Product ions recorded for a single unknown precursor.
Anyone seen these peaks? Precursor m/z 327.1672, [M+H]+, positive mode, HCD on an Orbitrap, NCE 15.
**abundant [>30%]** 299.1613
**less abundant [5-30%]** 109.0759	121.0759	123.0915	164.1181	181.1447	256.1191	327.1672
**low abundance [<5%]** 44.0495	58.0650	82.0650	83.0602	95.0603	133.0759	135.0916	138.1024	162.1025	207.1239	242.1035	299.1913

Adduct [M+H]+ -> M = 327.1672 - 1.0073 = 326.1599 Da
19 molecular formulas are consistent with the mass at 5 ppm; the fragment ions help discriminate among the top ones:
C15H26N4S2 +0.1 ppm, 97%
C15H18N8O -1.3 ppm, 99%
C17H21F3N2O -2.1 ppm, 66%
Tie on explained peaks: C15H18N8O vs C15H26N4S2. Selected C15H18N8O at -1.3 ppm, RDBE 11.
Observed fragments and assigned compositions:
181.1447 C9H17N4+, loss of C6H2N4O
164.1181 C9H14N3+, loss of C6H5N5O
123.0915 C7H11N2+, loss of C8H8N6O
121.0759 C7H9N2+, loss of C8H10N6O
109.0759 C6H9N2+, loss of C9H10N6O
Bond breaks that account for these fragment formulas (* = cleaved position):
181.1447 *NC1CN(C)CC1c1cncn1C
164.1181 *C1CN(C)CC1c1cncn1C
109.0759 *CC(*)c1cncn1C
In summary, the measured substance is CN1CC(NC(=O)c2ccn3nnnc3c2)C(c2cncn2C)C1, of composition C15H18N8O.
